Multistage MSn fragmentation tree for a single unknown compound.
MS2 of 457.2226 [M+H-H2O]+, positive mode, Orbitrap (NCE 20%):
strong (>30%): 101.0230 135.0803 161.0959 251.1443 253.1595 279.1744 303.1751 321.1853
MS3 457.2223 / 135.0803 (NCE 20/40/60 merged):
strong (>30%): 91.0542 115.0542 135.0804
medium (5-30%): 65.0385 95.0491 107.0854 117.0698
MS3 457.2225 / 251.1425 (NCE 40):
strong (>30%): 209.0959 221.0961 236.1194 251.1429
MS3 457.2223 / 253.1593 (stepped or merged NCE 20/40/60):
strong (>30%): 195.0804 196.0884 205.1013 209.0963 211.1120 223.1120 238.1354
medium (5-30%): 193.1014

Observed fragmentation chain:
C26H33O7+, minus C17H22O6 gives C9H11O+
C26H33O7+, minus C8H14O6 gives C18H19O+
C26H33O7+, minus C8H12O6 gives C18H21O+
{"formula": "C26H34O8", "class": "Steroids and steroid derivatives / Pregnane steroids", "smiles": "CC1CC2C(C(O)CC3(C)C2CCC3(O)C(=O)COC(=O)CCC(=O)O)C2(C)C=CC(=O)C=C12", "name": "Methylprednisolone hemisuccinate"}
